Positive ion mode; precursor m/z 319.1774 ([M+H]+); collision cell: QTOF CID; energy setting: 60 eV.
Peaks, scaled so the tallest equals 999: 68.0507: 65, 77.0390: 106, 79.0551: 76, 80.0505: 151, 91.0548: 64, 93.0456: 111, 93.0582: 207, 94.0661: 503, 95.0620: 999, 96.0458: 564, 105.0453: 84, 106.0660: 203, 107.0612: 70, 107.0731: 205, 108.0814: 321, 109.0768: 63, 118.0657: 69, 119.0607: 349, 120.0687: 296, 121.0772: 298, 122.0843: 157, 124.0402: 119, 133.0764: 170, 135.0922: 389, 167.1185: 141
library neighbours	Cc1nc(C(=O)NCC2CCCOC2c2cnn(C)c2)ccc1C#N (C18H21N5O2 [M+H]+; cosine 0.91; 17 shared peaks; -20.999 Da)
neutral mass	318.1692
candidate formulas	C9H22N10OS (+0.8 ppm), C16H22N4O3 (+2.9 ppm), C14H19FN8 (-4.9 ppm), C13H26ClF3N2O (+4.9 ppm); 24 CHNOPSFCl formulas within 10 ppm
formula	C16H22N4O3
precursor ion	C16H23N4O3+
fragments	135.0922 C8H11N2+; 119.0607 C7H7N2+; 96.0458 C5H6NO+; 95.0620 C5H7N2+; 94.0661 C6H8N+
smiles	Cc1nc(C)c(C(=O)NCC2CCCOC2c2cnn(C)c2)o1
